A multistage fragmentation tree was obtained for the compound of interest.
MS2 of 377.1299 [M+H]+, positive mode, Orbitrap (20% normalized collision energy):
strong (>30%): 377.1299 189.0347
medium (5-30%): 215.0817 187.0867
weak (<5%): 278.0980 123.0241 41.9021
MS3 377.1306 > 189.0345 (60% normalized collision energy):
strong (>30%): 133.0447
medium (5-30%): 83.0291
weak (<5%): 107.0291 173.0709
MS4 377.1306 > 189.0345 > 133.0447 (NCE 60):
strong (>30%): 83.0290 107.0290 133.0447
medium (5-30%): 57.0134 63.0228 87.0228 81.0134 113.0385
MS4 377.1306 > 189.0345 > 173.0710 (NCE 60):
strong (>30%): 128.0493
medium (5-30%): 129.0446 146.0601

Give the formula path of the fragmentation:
C22H18FN2O3+ -(C11H12N2O)-> C11H6FO2+ -(C2O2)-> C9H6F+
{"formula": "C22H17FN2O3", "smiles": "CN(Cc1cc(=O)[nH]c2ccccc12)C(=O)c1ccc(-c2ccc(F)cc2)o1"}
